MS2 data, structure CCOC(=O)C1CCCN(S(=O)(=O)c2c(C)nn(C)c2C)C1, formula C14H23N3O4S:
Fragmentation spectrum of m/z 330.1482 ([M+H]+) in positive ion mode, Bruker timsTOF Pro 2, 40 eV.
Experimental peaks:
82.0654 <4>[C5H8N+] 84.0808 <6>[C5H10N+] 109.0765 <10>[C6H9N2+] 125.0716 <12>
164.0382 <31>[C5H10NO3S+] 173.0387 <100> 175.0355 <6> 204.1501 <2>
